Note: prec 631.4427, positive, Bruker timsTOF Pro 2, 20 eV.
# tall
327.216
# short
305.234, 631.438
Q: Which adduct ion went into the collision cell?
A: [2M+Na]+
Q: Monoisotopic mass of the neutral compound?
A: 304.2263
Q: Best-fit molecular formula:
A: C17H28N4O
Q: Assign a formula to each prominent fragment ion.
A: 327.216 C17H28N4NaO+
